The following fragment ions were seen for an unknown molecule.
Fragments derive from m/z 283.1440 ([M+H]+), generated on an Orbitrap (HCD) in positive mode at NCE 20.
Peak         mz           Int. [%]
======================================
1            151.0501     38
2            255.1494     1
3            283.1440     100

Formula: C17H18N2O2
Smiles: COc1ccc(NC(=O)C(c2ccccc2)C2CC2)cn1
